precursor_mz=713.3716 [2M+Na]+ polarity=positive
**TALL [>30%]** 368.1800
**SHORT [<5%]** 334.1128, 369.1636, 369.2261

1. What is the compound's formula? C16H23N7O2
2. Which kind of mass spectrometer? Bruker timsTOF Pro 2
3. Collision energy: stepped 20/40/60 eV
4. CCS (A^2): 273.4
